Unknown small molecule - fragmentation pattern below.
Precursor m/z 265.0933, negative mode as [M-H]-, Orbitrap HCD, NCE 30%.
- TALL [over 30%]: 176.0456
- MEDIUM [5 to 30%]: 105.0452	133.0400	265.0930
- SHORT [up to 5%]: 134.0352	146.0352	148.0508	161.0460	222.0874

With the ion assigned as [M-H]-, the free molecule has mass 265.0933 + 1.0073 = 266.1006.
9 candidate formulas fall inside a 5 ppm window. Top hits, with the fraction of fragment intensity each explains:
C6H14F4N4O3 +1.4 ppm, 83%
C12H15FN4S +1.6 ppm, 4%
C9H16F2N4OS -2.7 ppm, 5%
C11H14N4O4 -3.5 ppm, 100%
C10H17F2N2O2P +3.8 ppm, 4%
Fragment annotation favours C11H14N4O4, with a -3.5 ppm error and RDBE of 7.
Annotated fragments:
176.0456 C8H6N3O2-, loss of C3H7NO2
133.0400 C7H5N2O-, loss of C4H8N2O3
Matched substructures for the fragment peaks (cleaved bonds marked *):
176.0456 *C(O)C(*)c1c[nH]c2c(=O)nc[nH]c12
Which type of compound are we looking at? Organoheterocyclic compounds > Pyrrolopyrimidines
It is Forodesine, C11H14N4O4; SMILES string O=c1nc[nH]c2c(C3NC(CO)C(O)C3O)c[nH]c12.
